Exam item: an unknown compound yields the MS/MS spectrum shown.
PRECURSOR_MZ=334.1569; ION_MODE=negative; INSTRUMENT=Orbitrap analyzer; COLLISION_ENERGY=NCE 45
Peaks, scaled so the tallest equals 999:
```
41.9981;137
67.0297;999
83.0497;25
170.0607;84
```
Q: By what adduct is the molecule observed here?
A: [M-H]-
Q: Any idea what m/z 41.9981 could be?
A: CNO-
Q: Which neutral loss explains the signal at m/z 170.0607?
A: C9H12N2O
Q: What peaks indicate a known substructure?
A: 41.9981 = cyanate
Q: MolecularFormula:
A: C20H21N3O2
Q: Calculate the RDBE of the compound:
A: 12
Q: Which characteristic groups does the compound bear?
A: amide; alcohol; benzene ring; imidazole
Q: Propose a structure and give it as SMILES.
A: O=C(NC1CC(Cn2ccnc2)CC1O)c1ccc2ccccc2c1
